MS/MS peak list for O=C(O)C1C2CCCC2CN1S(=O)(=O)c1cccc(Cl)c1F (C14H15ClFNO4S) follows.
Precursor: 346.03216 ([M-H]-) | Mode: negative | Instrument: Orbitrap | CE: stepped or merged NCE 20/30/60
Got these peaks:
mz,intensity,formula
126.99532,129,
128.99101,395,C6H3ClF-
152.07146,203,C8H10NO2-
190.95736,999,
346.03237,65,C14H14ClFNO4S-
